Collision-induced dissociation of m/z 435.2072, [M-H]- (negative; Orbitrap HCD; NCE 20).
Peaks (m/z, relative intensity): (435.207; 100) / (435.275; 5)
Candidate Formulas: C21H32N4O4S (+0.1 ppm), C11H30F2N10O4S (+1.0 ppm), C16H35F2N2O7P (-1.2 ppm), C24H28F4N2O (+1.6 ppm), C20H30FN6O2P (-1.6 ppm); 66 CHNOPSFCl formulas within 5 ppm
Formula: C21H32N4O4S
